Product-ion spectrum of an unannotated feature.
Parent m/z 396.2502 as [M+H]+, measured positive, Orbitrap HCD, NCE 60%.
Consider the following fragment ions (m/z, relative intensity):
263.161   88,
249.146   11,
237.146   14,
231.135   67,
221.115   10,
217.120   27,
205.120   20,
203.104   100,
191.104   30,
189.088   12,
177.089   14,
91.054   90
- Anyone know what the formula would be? C21H29N7O
- Translate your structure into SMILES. COCCCNc1nc(N2CCN(Cc3ccccc3)CC2)nc2c1cnn2C
